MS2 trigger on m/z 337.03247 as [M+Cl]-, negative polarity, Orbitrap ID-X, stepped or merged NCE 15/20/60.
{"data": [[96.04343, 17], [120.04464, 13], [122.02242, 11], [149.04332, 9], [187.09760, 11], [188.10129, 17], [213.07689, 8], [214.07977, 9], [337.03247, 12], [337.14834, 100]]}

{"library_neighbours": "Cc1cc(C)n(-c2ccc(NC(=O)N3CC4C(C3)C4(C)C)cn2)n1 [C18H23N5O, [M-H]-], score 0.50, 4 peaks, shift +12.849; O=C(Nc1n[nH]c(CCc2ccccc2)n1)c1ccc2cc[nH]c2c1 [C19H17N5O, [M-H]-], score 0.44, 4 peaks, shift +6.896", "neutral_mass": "302.0638", "formula": "C14H11FN4OS", "smiles": "O=C(NCc1cn(-c2ccc(F)cc2)nn1)c1cccs1"}
